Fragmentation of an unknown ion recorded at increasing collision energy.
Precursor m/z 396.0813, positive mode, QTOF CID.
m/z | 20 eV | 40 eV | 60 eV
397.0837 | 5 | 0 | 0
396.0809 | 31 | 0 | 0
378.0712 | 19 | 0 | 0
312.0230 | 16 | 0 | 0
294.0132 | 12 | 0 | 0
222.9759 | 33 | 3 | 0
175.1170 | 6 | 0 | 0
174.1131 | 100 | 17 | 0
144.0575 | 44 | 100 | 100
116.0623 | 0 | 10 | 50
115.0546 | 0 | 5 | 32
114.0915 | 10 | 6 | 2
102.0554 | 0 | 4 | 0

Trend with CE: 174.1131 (C8H16NO3+) dominant early, 144.0575 (C10H8O+) dominant late.
Which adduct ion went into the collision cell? [M+H]+. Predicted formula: C18H22BrNO4. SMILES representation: O=C(O)CCN(C(=O)C1CC1c1cccc(Br)c1)C1CCOCC1.
